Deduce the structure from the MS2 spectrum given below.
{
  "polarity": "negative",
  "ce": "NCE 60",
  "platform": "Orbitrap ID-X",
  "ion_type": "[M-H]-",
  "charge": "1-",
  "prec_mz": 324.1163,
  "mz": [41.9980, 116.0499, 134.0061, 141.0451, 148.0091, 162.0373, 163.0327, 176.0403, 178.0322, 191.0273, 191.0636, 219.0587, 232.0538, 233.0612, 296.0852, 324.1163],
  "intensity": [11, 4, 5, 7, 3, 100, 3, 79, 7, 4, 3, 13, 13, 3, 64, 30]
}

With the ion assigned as [M-H]-, the free molecule has mass 324.1163 + 1.0073 = 325.1236.
Elemental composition C18H19N3OS (-4.0 ppm, RDBE 11), picked from 27 formulas within 5 ppm.
Taking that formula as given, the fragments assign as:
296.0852 C16H14N3OS-, loss of ethylene (C2H4)
233.0612 C11H11N3OS-, loss of C7H7
232.0538 C11H10N3OS-, loss of toluene (C7H8)
219.0587 C11H11N2OS-, loss of C7H7N
191.0636 C10H11N2S-, loss of C8H7NO
191.0273 C9H7N2OS-, loss of C9H11N
176.0403 C9H8N2S-, loss of C9H10NO
148.0091 C7H4N2S-, loss of C11H14NO
41.9980 CNO-, loss of C17H18N2S; cyanate
Cleavage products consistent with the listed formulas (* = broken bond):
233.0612 *Nc1nc2sc3c(c2c(=O)n1C)CCCC3
232.0538 *Nc1nc2sc3c(c2c(=O)n1C)CCCC3
219.0587 *c1nc2sc3c(c2c(=O)n1C)CCCC3
The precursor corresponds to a C18H19N3OS species with structure N(Cc1ccccc1)c1nc2sc3c(c2c(=O)n1C)CCCC3.
